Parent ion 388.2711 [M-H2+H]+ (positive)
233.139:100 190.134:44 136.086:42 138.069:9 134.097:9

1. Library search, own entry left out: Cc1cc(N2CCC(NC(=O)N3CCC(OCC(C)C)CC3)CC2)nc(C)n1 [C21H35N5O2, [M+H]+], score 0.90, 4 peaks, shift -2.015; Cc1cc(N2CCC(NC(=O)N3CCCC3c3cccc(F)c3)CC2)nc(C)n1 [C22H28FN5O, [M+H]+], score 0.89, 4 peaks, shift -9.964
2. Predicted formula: C21H35N5O2
3. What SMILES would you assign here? CCCOC1CCCN(C(=O)NC2CCN(c3cc(C)nc(C)n3)CC2)CC1
4. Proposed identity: N-[1-(2,6-dimethylpyrimidin-4-yl)piperidin-4-yl]-4-propoxyazepane-1-carboxamide
5. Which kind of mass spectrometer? Bruker timsTOF Pro 2
6. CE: 60 eV
7. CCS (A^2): 203.4
